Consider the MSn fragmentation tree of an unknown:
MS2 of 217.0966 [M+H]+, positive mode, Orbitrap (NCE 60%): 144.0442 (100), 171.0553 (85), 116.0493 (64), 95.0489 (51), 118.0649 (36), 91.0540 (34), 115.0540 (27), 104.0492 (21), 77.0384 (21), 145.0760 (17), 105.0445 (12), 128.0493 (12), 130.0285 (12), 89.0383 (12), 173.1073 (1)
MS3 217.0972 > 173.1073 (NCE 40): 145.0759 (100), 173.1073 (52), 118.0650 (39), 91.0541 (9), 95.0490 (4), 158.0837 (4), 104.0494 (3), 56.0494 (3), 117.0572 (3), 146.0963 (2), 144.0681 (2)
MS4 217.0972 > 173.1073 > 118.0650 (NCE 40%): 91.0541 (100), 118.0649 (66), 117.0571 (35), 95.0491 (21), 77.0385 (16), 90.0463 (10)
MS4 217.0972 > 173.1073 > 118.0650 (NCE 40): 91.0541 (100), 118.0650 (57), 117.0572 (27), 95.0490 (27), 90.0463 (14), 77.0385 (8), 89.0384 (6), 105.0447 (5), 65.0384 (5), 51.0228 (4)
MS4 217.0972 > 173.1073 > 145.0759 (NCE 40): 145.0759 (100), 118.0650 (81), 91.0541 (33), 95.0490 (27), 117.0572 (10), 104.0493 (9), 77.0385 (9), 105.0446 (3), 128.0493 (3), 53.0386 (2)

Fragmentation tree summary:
C12H13N2O2+ -(CO2)-> C11H13N2+ -(C3H5N)-> C8H8N+
C12H13N2O2+ -(CO2)-> C11H13N2+ -(C3H5N)-> C8H8N+
C12H13N2O2+ -(CO2)-> C11H13N2+ -(C2H4)-> C9H9N2+
Suggest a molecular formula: C12H12N2O2. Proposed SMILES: CCn1ncc(C(=O)O)c1-c1ccccc1.
